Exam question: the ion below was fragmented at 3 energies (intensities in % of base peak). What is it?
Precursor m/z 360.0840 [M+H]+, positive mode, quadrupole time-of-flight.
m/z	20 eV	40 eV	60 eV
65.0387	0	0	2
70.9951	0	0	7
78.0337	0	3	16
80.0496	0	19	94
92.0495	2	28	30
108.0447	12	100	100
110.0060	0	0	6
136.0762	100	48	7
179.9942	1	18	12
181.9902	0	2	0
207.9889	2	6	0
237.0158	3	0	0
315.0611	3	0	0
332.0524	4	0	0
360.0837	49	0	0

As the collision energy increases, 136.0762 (C8H10NO+) gives way to 108.0447 (C6H6NO+) as the dominant ion.
{"fragments": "179.9942 C8H6NS2+, 136.0762 C8H10NO+, 108.0447 C6H6NO+, 92.0495 C6H6N+, 80.0496 C5H6N+, 78.0337 C5H4N+", "formula": "C17H17N3O2S2", "smiles": "CCOc1ncccc1CNC(=O)Cc1csc(-c2ccsc2)n1"}
